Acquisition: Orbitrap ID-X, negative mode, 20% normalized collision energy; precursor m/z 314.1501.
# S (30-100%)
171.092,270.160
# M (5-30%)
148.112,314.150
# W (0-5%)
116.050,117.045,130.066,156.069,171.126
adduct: [M-H]-
formula: C17H21N3O3
smiles: Cc1ccc(OC2CCCN(C(=O)c3cc(C)oc3C)C2)nn1
